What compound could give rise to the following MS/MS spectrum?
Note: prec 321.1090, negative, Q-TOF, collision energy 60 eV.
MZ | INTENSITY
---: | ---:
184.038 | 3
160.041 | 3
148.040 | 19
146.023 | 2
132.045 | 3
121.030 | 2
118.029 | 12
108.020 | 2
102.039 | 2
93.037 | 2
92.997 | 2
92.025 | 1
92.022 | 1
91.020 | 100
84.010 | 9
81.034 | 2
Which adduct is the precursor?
[M-H]-
Which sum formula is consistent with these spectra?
C15H18N2O6
Proposed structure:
C(=O)(O)CN(C)C1CN(C(=O)c2cccc3c2OCO3)CC1O
